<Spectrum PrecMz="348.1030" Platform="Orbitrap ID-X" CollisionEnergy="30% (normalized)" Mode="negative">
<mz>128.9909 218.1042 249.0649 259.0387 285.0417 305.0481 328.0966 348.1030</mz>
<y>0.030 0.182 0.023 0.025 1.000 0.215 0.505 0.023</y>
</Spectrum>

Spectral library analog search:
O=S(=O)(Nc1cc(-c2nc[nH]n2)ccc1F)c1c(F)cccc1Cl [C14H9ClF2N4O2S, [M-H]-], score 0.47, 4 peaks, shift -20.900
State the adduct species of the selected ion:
[M-H]-
Exact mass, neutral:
349.1106
Write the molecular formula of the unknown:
C16H17ClFN5O
Fragment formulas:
328.0966 C16H15ClN5O-; 305.0481 C13H9ClFN5O-; 285.0417 C13H8ClN5O-; 218.1042 C10H12N5O-
List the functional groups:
benzene ring, pyrazole, pyrimidine, aryl fluoride, aryl chloride
Enter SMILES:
CC(C)C(Nc1nc2c(cnn2C)c(=O)[nH]1)c1ccc(Cl)cc1F
